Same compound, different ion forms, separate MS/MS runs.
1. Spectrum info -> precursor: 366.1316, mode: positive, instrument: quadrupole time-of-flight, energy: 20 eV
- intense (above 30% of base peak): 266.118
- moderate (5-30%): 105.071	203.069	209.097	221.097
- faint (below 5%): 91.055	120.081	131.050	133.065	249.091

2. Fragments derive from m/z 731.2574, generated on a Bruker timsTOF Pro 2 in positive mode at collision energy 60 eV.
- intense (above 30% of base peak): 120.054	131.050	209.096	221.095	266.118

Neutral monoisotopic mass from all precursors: 365.1243 from 366.1316 as [M+H]+, 365.1251 from 731.2574 as [2M+H]+.
{"formula": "C19H18F3NO3", "fragments": "from the [M+H]+ precursor, 249.091 C17H13O2+; 203.069 C10H10F3O+; 120.081 C8H10N+", "smiles": "O=C(NCc1cccc(COCC(F)(F)F)c1)C1COc2ccccc21"}
